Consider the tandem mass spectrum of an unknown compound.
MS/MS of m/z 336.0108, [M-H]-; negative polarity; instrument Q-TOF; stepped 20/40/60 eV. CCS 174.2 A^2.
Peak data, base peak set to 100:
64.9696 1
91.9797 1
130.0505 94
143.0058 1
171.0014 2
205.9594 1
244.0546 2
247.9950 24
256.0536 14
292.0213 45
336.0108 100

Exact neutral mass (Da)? 337.0187. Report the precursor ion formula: C12H12ClFNO5S-. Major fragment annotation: 292.0213 C11H12ClFNO3S-, 247.9950 C9H8ClFNO2S-, 130.0505 C5H8NO3-. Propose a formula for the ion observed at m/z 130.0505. C5H8NO3-. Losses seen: CO2 (carbon dioxide) to 292.0213. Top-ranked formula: C12H13ClFNO5S. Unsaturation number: 6. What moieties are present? carboxylic acid, sulfonamide, benzene ring, morpholine, aryl fluoride, aryl chloride. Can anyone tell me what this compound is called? 4-[(2-chloro-4-fluorophenyl)methanesulfonyl]morpholine-2-carboxylic acid. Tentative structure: O=C(O)C1CN(S(=O)(=O)Cc2ccc(F)cc2Cl)CCO1.
